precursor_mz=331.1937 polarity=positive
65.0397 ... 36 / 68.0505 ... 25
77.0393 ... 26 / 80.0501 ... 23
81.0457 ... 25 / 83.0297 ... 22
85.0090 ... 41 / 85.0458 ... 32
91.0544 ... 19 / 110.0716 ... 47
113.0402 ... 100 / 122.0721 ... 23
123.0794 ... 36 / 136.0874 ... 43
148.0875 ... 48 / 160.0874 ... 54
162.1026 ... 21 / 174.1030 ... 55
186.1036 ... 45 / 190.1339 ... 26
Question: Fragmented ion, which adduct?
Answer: [M+H]+
Question: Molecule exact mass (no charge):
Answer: 330.1856
Question: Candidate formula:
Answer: C18H23FN4O
Question: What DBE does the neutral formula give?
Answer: 9
Question: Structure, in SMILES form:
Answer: O=C(C(F)=C1CCC1)N1CC(c2nc(C3CC3)n[nH]2)C(C2CC2)C1
Question: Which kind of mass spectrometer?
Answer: Bruker timsTOF Pro 2
Question: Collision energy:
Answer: 60 eV
Question: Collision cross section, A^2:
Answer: 179.4
